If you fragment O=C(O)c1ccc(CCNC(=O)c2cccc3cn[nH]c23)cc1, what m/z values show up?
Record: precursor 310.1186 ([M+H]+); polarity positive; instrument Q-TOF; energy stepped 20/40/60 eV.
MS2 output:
90.034,22; 117.045,26; 131.050,11; 145.041,100; 292.109,18; 310.119,7
Collision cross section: 163.3
